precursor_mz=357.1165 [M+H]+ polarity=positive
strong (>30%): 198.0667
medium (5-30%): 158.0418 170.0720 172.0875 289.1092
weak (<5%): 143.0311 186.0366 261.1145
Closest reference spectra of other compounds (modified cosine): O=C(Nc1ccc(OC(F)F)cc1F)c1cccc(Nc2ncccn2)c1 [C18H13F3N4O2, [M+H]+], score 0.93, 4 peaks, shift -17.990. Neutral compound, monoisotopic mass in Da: 356.1085. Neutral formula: C18H14F2N4O2. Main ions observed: 198.0667 C11H8N3O+; 186.0366 C8H6F2NO2+; 158.0418 C7H6F2NO+. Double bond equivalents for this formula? 13. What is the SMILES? O=C(Nc1cccc(OC(F)F)c1)c1ccc(Nc2ncccn2)cc1. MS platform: Bruker timsTOF Pro 2. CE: 40 eV. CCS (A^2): 176.9.
